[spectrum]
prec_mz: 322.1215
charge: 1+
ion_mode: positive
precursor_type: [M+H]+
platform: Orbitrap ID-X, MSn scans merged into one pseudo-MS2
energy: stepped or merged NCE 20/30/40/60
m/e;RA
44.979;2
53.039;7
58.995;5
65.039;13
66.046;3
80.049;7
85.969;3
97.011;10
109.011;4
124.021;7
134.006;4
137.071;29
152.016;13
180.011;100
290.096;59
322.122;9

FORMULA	C15H19N3O3S
RDBE	8
SMILES	O=C(Nc1sc(C)c(C)c1C(=O)OC)c1c(C)nn(C)c1C
